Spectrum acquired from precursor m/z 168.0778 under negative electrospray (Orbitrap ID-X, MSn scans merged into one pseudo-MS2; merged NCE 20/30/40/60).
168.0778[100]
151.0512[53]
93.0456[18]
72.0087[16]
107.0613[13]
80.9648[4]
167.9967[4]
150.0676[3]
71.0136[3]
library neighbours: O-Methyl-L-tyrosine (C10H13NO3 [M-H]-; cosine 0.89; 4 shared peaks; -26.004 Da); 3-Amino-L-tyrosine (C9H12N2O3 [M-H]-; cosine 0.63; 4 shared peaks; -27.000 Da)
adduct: [M-H]-
neutral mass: 169.0851
candidate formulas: C7H11N3O2 (-0.3 ppm)
formula: C7H11N3O2
rdbe: 4
